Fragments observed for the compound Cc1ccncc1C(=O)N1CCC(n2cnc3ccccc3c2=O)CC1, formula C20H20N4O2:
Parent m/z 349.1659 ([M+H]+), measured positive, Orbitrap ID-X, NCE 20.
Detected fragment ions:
203.118: 100 [C12H15N2O+]
349.166: 80 [C20H21N4O2+]
120.044: 44 [C7H6NO+]
147.055: 27 [C8H7N2O+]
266.093: 10
201.102: 4 [C12H13N2O+]
